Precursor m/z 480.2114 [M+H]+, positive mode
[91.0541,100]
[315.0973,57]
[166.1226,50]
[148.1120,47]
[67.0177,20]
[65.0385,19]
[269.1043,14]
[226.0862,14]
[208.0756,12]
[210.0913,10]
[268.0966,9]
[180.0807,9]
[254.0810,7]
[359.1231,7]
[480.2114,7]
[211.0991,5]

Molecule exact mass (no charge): 479.2056. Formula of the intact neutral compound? C26H29N3O6. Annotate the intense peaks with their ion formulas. 315.0973 C16H15N2O5+, 166.1226 C10H16NO+, 148.1120 C10H14N+, 91.0541 C7H7+, 67.0177 C4H3O+. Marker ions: 91.0541 = benzyl/tropylium. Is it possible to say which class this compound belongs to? Organoheterocyclic compounds > Pyridines and derivatives > Hydropyridines. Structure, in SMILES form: COC(=O)C1=C(C)NC(C)=C(C(=O)OCCN(C)Cc2ccccc2)C1c1cccc([N+](=O)[O-])c1. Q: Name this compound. Nicardipine. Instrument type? Orbitrap ID-X, MSn scans merged into one pseudo-MS2. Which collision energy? NCE 20/30/40/60 merged.
